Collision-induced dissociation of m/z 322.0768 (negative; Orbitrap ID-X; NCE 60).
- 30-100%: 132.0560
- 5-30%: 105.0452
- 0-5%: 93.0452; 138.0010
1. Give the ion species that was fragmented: [M-H]-
2. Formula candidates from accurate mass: C16H13N5OS (0.0 ppm), C10H20F3NO3S2 (+1.3 ppm), C7H13F4N5O5 (-3.7 ppm); 30 CHNOPSFCl formulas within 5 ppm
3. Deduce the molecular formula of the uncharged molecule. C16H13N5OS
4. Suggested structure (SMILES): Cc1cn2nc(C(=O)Nc3nc4c(C)cccc4s3)ccc2n1
5. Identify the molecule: 2-methyl-N-(4-methyl-1,3-benzothiazol-2-yl)imidazo[1,2-b]pyridazine-6-carboxamide
